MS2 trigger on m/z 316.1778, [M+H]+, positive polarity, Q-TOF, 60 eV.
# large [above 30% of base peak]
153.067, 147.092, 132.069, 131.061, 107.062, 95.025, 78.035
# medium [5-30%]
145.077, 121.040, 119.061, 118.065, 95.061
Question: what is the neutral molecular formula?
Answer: C16H21N5O2
Question: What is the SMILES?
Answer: C1C(NC(=O)c2ccn(CCOC)n2)CCN1c1ccccn1
